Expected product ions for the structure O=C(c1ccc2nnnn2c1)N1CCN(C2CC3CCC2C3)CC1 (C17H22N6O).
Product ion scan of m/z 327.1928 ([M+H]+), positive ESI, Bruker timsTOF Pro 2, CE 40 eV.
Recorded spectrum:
Abundant, over 30%: 95.0863 [C7H11+] 119.0246 | Less abundant, 5 to 30%: 87.0920 [C4H11N2+] 93.0704 [C7H9+] 124.1125 [C8H14N+] 162.0667 | Low abundance, up to 5%: 188.0828 205.1089
Ion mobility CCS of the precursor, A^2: 184.7
